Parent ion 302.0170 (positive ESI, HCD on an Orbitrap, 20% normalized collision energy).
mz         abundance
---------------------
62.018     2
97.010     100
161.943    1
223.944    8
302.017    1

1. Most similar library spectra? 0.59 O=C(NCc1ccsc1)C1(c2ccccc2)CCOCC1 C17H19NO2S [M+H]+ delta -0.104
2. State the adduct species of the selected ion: [M+H]+
3. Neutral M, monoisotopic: 301.0095
4. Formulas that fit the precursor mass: C13H13Cl2NOS (+0.8 ppm), C19H5ClFN (+0.9 ppm), C9H8FN5O2S2 (-2.1 ppm), C10H11Cl2F2NO3 (+4.4 ppm); 30 CHNOPSFCl formulas within 5 ppm
5. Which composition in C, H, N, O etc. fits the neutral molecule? C13H13Cl2NOS
6. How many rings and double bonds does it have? 7
7. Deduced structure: COc1c(Cl)cc(Cl)cc1CNCc1cccs1
